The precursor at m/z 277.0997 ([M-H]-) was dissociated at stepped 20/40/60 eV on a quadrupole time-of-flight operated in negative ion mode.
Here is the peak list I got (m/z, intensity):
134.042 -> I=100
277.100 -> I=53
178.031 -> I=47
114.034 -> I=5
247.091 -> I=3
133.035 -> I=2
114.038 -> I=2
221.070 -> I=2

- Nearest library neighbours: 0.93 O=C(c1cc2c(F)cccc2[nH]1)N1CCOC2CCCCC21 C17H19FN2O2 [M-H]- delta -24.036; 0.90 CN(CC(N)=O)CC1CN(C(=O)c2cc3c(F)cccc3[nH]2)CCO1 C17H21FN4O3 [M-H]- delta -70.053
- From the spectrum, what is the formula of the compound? C14H15FN2O3
- Structure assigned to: [4-(5-fluoro-1H-indole-2-carbonyl)morpholin-2-yl]methanol
- Structure, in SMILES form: O=C(c1cc2cc(F)ccc2[nH]1)N1CCOC(CO)C1
